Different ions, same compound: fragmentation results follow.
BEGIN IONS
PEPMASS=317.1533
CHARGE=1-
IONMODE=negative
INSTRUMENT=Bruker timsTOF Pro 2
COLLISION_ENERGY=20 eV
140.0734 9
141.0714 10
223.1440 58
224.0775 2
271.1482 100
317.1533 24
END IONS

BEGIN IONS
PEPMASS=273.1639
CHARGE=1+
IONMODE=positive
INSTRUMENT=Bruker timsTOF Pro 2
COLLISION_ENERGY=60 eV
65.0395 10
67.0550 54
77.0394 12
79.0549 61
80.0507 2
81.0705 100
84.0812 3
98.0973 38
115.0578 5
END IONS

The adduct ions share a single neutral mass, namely 272.1551 from 317.1533 as [M+HCOO]-; 272.1566 from 273.1639 as [M+H]+.
1. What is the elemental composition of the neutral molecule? C13H24N2O2S
2. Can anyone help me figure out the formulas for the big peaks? from the [M+HCOO]- precursor, 271.1482 C13H23N2O2S-; 223.1440 C12H19N2O2-; 140.0734 C7H10NO2-
3. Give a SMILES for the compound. CSC1CCC(NC(=O)NC2CCCCC2O)C1
